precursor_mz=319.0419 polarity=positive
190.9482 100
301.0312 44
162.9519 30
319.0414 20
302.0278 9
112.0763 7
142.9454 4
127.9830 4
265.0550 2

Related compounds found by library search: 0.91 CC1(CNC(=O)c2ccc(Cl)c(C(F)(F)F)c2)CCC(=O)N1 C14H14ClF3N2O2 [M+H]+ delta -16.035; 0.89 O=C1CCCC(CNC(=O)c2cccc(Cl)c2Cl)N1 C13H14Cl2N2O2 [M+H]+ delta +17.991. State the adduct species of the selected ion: [M+H]+. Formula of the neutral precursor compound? C13H13Cl2FN2O2. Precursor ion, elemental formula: C13H14Cl2FN2O2+. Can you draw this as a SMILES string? c1(C(=O)NCC2CCCC(=O)N2)cc(Cl)c(F)cc1Cl. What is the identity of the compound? 2,5-dichloro-4-fluoro-N-{[(2R)-6-oxopiperidin-2-yl]methyl}benzamide. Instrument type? Bruker timsTOF Pro 2. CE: stepped 20/40/60 eV. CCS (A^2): 171.5.
